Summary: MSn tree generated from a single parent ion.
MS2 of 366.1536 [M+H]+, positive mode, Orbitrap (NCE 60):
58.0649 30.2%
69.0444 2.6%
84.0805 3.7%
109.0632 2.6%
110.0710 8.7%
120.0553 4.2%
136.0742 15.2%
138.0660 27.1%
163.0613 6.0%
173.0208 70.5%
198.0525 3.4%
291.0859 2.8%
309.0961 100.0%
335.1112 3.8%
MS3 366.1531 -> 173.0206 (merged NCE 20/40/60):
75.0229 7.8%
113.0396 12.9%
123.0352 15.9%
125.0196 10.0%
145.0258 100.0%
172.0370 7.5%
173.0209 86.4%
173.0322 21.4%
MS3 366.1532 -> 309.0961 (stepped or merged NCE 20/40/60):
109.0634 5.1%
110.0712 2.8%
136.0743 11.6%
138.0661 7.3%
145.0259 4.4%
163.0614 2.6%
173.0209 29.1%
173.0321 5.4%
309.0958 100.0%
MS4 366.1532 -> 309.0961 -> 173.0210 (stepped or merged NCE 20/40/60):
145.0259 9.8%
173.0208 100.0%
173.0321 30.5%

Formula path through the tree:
C17H19F3N5O+ -(C9H15N5)-> C8H4F3O+
C17H19F3N5O+ -(C3H7N)-> C14H12F3N4O+ -(C6H8N4)-> C8H4F3O+
Q: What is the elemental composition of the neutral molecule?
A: C17H18F3N5O
Q: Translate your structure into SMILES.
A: CN1CCN(c2ncc(NC(=O)c3ccc(C(F)(F)F)cc3)cn2)CC1
